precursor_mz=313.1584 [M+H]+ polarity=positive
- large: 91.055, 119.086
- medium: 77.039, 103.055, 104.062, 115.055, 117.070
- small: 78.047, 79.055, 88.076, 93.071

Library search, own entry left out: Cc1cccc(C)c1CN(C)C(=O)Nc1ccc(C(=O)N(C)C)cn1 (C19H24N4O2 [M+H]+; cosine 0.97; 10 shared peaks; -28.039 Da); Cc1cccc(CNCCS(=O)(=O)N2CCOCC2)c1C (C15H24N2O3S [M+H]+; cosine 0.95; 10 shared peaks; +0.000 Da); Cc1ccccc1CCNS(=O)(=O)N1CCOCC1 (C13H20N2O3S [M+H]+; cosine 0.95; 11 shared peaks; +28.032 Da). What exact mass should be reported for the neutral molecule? 312.1508. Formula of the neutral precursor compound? C15H24N2O3S. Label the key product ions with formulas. 119.086 C9H11+; 117.070 C9H9+; 115.055 C9H7+; 104.062 C8H8+; 103.055 C8H7+; 93.071 C7H9+; 91.055 C7H7+; 77.039 C6H5+. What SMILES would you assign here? C1CN(S(=O)(=O)CCNCc2cc(C)cc(C)c2)CCO1. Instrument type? Bruker timsTOF Pro 2. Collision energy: 60 eV. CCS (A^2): 179.6.
